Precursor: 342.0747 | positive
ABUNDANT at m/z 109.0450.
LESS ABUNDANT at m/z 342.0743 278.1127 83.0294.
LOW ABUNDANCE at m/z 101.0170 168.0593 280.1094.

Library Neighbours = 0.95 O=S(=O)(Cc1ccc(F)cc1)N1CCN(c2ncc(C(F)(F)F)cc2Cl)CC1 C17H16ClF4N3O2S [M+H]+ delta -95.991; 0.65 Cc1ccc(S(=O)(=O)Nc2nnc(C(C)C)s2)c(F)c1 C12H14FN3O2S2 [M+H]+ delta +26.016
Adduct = [M+H]+
Neutral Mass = 341.0668
Candidate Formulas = C14H16FN3O2S2 (+1.8 ppm), C15H16ClNO6 (+2.4 ppm), C7H19ClF2N5O2PS (+6.0 ppm), C16H14F3NO2S (-6.8 ppm), C12H7F4N7O (+7.6 ppm); 95 CHNOPSFCl formulas within 10 ppm
Formula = C14H16FN3O2S2
Smiles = O=S(=O)(Cc1ccc(F)cc1)N1CCN(c2nccs2)CC1
Instrument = Bruker timsTOF Pro 2
Collision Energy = stepped 20/40/60 eV
Ccs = 171.2
